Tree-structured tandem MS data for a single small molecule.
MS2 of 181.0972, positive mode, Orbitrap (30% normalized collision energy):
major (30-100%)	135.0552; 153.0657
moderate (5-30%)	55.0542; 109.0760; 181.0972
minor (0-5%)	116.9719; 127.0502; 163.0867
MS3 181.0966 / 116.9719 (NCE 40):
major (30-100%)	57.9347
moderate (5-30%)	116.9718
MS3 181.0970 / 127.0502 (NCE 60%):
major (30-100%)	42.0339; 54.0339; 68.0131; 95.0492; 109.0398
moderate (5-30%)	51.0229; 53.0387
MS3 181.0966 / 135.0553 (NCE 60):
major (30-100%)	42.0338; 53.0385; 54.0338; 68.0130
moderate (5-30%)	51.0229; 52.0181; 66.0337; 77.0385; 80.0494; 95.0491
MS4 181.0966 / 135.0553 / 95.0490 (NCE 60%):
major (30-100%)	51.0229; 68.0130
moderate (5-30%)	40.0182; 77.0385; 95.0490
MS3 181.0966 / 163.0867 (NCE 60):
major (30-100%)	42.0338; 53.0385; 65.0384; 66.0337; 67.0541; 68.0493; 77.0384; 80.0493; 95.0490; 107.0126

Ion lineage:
C9H13N2O2+, minus C4H6 gives C5H7N2O2+
C9H13N2O2+, minus C2H6O gives C7H7N2O+, minus CN2 gives C6H7O+
C9H13N2O2+, minus H2O gives C9H11N2O+
Adduct: [M+H]+
Formula: C9H12N2O2
Smiles: Cn1cc(C(=O)O)c(C2CCC2)n1
